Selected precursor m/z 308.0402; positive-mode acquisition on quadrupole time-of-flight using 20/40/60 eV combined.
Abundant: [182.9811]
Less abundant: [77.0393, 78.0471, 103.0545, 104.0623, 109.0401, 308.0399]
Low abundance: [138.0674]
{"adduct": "[M+H]+", "formula": "C13H14BrN3O", "diagnostic_ions": "77.0393 = phenyl", "groups": "amide, benzene ring, pyrazole, aryl bromide", "smiles": "O=C(NCc1cccc(C)c1Br)c1cnn(C)c1", "name": "N-[(2-bromo-3-methylphenyl)methyl]-1-methyl-1H-pyrazole-4-carboxamide"}
